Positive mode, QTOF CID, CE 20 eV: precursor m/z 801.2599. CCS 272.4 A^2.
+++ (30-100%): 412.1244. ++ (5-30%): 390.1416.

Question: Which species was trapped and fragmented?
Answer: [2M+Na]+
Question: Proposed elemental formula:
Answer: C20H18F3N3O2
